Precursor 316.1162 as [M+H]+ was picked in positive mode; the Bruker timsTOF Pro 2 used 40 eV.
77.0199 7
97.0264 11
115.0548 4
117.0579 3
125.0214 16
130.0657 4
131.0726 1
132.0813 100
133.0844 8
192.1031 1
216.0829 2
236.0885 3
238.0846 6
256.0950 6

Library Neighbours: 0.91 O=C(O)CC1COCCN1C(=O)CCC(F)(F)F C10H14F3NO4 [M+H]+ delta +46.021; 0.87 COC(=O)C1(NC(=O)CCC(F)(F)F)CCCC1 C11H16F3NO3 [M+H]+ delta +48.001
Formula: C15H16F3NO3
Smiles: COC(=O)C1CCN(C(=O)CCC(F)(F)F)c2ccccc21
